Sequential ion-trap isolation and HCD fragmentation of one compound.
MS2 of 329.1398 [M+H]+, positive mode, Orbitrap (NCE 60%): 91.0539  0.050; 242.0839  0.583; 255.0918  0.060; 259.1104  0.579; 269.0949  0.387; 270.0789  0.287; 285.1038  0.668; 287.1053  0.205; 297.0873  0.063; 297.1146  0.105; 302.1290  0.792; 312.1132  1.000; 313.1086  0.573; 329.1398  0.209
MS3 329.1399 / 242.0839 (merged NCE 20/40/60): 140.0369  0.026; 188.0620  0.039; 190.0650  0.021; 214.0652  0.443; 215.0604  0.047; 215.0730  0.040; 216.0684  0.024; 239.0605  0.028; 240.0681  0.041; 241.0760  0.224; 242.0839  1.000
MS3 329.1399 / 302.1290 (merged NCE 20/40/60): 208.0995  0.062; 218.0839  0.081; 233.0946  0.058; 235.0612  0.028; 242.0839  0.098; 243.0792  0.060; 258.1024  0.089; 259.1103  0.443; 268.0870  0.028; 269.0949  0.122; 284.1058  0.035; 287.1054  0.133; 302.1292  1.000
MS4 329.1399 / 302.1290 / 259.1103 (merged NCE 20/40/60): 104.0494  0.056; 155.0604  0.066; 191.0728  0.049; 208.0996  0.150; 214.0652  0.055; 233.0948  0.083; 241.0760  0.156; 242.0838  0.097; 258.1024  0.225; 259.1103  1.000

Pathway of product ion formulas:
C20H17N4O+, minus CHN gives C19H16N3O+
1. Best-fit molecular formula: C20H16N4O
2. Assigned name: 5-(3-methoxyphenyl)-7-phenylpyrido[2,3-d]pyrimidin-4-ylamine
3. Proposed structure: COc1cccc(-c2cc(-c3ccccc3)nc3ncnc(N)c23)c1
